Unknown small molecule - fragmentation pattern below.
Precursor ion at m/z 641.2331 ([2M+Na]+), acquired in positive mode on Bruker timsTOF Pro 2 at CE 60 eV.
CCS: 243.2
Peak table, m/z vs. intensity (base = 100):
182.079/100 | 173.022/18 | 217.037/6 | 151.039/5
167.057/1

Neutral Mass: 309.1212
Precursor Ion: C30H38N2NaO12+
Fragments: 182.079 C7H13NNaO3+; 173.022 C8H6NaO3+; 151.039 C8H7O3+
Formula: C15H19NO6
Rdbe: 7
Groups: ester; amide; phenol; methoxy; benzene ring; morpholine
Smiles: COc1ccc(C(=O)OC(C)C(=O)N2CCOCC2)c(O)c1
